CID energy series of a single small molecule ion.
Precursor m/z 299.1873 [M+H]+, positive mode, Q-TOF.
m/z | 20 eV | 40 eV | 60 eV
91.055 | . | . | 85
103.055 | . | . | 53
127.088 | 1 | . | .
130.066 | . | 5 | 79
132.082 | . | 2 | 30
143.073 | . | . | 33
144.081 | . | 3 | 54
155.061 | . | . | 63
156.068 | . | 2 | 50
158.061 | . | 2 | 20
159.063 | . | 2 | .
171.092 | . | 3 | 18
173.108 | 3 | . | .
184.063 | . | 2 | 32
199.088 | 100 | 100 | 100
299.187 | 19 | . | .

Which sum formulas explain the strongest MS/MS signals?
199.088 C12H11N2O+; 184.063 C11H8N2O+; 171.092 C11H11N2+; 156.068 C10H8N2+; 155.061 C10H7N2+; 91.055 C7H7+
What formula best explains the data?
C17H22N4O
Please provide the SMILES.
Cc1ccccc1-n1ncc(C(=O)N2CCC(CN)C2)c1C
